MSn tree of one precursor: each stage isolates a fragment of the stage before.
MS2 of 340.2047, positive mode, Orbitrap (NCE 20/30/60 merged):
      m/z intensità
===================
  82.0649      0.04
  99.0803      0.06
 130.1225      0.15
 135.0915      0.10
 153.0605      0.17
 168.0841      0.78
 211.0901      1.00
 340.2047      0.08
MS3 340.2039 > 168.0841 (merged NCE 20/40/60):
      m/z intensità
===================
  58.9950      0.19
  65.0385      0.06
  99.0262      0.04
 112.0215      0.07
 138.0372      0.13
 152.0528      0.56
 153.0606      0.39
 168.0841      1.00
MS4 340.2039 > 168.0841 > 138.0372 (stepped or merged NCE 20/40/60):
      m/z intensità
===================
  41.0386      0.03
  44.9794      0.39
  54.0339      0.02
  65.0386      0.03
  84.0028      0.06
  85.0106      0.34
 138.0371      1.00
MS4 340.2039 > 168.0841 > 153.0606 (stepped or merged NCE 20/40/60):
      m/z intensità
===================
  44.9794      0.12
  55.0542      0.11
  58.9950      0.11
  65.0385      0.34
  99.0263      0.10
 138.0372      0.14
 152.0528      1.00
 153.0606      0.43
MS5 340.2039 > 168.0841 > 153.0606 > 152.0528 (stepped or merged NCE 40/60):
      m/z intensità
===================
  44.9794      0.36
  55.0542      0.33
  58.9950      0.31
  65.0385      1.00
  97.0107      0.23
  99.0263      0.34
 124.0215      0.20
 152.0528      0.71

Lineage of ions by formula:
C17H30N3O2S+ -(C8H16N2O2)-> C9H14NS+ -(C2H6)-> C7H8NS+
C17H30N3O2S+ -(C8H16N2O2)-> C9H14NS+ -(CH3)-> C8H11NS+ -(H)-> C8H10NS+
adduct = [M+H]+
formula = C17H29N3O2S
smiles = CC(NC(=O)N(C)CC1CCOCC1)c1nc(C(C)(C)C)cs1
